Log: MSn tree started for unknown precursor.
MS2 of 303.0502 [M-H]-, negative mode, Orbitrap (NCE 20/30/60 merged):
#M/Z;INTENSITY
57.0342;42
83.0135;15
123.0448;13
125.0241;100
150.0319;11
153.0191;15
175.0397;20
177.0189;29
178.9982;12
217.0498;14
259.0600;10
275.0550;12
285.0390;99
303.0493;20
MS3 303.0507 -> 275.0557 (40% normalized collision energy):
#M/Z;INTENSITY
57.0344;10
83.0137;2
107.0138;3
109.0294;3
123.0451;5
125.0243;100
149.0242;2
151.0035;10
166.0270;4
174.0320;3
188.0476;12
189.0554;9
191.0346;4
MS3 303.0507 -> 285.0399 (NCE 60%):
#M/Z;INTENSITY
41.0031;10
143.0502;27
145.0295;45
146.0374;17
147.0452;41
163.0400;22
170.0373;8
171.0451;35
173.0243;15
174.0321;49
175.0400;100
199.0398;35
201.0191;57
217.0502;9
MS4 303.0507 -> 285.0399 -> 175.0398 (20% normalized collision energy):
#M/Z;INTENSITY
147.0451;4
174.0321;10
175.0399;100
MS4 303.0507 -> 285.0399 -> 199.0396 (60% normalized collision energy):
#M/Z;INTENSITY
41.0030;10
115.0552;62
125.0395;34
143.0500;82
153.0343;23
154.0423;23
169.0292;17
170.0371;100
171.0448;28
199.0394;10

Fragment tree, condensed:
C15H11O7- -(CO)-> C14H11O6-
C15H11O7- -(H2O)-> C15H9O6- -(C3H2O3)-> C12H7O3-
Which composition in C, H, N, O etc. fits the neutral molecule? C15H12O7. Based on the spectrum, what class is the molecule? Flavonoids / Flavans. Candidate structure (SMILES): O=C1c2c(O)cc(O)cc2OC(c2ccc(O)c(O)c2)C1O. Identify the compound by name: Taxifolin. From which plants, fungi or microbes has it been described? Silybum marianum, Pinus sylvestris, Acacia mearnsii and others.
